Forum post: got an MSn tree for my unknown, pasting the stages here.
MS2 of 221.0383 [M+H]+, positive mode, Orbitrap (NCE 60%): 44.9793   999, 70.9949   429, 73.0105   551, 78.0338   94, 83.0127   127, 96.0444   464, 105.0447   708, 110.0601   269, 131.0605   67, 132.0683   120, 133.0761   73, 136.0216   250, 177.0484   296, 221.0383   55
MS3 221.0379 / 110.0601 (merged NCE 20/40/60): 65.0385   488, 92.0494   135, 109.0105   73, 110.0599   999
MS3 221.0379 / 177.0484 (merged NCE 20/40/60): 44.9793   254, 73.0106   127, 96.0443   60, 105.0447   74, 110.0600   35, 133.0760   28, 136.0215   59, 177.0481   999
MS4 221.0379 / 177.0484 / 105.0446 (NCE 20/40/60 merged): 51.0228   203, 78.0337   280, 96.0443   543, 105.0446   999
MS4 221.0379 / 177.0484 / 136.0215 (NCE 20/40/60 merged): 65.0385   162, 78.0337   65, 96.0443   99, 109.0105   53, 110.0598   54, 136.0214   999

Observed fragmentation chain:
C10H9N2O2S+, minus CO2 gives C9H9N2S+, minus C2H3N gives C7H6NS+
- Suggest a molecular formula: C10H8N2O2S
- Any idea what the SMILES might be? Cc1nc(-c2ccccn2)sc1C(=O)O
